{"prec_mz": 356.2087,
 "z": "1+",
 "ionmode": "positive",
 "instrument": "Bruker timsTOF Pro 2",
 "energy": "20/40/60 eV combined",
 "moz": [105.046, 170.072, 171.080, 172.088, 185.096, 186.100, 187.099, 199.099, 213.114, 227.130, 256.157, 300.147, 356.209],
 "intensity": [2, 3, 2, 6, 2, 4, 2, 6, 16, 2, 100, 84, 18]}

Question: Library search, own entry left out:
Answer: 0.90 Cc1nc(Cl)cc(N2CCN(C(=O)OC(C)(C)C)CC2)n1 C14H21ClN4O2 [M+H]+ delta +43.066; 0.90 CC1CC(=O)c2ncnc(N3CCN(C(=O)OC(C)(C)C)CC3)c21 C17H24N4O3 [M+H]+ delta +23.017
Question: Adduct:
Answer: [M+H]+
Question: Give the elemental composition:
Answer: C19H25N5O2
Question: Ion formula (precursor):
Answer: C19H26N5O2+
Question: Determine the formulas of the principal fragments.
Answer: 300.147 C15H18N5O2+, 256.157 C14H18N5+, 213.114 C12H13N4+, 199.099 C11H11N4+, 172.088 C10H10N3+
Question: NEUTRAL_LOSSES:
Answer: C4H8 (butene) to 300.147; C5H8O2 (a Boc group, as isobutene + CO2) to 256.157
Question: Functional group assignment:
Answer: carbamate; pyridine; piperazine; pyrimidine
Question: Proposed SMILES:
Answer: c1cnccc1-c1nc(C)cc(N2CCN(C(=O)OC(C)(C)C)CC2)n1
